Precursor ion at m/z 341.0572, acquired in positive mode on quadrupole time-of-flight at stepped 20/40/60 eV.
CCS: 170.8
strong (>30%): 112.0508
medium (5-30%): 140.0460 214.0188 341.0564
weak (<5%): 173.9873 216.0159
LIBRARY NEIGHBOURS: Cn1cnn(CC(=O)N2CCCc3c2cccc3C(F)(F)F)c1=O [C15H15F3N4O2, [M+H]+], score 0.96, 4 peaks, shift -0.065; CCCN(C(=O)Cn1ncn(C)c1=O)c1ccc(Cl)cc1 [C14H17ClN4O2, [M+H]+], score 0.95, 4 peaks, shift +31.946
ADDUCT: [M+H]+
NEUTRAL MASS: 340.0494
FORMULA: C14H14Cl2N4O2
FRAGMENTS: 214.0188 C10H10Cl2N+, 140.0460 C5H6N3O2+, 112.0508 C4H6N3O+
RDBE: 9
SMILES: Cn1cnn(CC(=O)N2CCCc3ccc(Cl)c(Cl)c32)c1=O
